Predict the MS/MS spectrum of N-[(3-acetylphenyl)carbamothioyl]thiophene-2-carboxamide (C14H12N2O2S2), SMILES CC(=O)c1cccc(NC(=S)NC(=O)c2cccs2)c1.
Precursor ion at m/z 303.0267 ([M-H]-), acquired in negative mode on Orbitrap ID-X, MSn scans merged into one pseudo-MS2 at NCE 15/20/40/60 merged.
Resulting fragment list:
over 30%: m/z 41.998, 57.976, 82.996, 126.001
5 to 30%: m/z 56.980, 159.056, 160.040, 176.017, 244.043
up to 5%: m/z 41.003, 116.038, 303.026
